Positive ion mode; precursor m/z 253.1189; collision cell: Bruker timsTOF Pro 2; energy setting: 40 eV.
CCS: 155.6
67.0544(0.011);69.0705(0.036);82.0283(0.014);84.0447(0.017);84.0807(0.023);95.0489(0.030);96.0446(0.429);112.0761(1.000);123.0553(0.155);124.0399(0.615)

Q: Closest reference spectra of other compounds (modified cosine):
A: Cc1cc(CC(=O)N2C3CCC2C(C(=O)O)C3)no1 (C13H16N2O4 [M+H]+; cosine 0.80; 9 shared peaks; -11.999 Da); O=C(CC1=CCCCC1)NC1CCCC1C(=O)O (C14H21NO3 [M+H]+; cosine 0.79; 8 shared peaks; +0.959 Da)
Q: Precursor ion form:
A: [M+H]+
Q: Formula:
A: C12H16N2O4
Q: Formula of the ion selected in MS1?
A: C12H17N2O4+
Q: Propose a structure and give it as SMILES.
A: Cc1cc(CC(=O)NC2CCC(C(=O)O)C2)no1
Q: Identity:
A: (1R,3S)-3-[2-(5-methyl-1,2-oxazol-3-yl)acetamido]cyclopentane-1-carboxylic acid
